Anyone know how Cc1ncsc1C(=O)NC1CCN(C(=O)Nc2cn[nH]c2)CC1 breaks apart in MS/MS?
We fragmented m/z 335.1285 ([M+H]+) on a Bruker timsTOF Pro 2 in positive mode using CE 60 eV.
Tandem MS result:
70.9962 9
98.0068 32 C4H4NS+
100.0223 5 C4H6NS+
110.0354 3 C4H4N3O+
126.0017 100 C5H4NOS+
Ion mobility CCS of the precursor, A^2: 171.1
